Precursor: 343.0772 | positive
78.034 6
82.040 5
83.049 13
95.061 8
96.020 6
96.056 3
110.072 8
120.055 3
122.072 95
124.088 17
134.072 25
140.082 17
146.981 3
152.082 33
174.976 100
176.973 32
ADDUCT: [M+H]+
FORMULA: C14H13ClF2N4O2
GROUPS: amide, benzene ring, aryl fluoride, aryl chloride
SMILES: O=C(NCC1CCOC1c1ncn[nH]1)c1c(F)ccc(F)c1Cl
INSTRUMENT: Bruker timsTOF Pro 2
COLLISION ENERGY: 40 eV
CCS: 171.3
